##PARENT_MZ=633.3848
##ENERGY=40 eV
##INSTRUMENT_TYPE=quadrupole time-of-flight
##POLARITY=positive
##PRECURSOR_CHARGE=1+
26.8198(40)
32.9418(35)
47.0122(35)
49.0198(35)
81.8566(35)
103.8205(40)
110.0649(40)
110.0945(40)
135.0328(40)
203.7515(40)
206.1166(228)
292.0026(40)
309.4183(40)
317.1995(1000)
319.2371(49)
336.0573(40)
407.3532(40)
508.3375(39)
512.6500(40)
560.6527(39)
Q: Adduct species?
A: [2M+H]+
Q: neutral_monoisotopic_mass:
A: 316.1899
Q: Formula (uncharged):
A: C17H24N4O2
Q: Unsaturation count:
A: 8
Q: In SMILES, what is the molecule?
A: CCN(Cc1nnc(C)n1CC)CC1COc2ccccc2O1
